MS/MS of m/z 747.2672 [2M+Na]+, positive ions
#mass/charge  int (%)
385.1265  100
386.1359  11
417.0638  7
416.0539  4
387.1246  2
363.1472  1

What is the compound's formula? C20H18N4O3. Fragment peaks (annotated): 385.1265 C20H18N4NaO3+. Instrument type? Bruker timsTOF Pro 2. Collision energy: 40 eV. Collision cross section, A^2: 261.5.
